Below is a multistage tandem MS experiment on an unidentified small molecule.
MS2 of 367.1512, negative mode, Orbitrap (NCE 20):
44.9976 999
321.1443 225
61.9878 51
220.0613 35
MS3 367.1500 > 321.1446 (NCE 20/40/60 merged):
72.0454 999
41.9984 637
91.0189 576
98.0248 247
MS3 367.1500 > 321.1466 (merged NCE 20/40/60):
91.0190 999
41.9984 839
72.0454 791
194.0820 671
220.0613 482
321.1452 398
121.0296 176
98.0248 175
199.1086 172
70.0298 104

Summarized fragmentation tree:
C17H23N2O7- -(CH2O2)-> C16H21N2O5-
C17H23N2O7- -(CH2O2)-> C16H21N2O5-
{"adduct": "[M+HCOO]-", "formula": "C16H22N2O5", "smiles": "CC(O)(CNC(=O)NC1CCOCC1)c1ccc2c(c1)OCO2"}
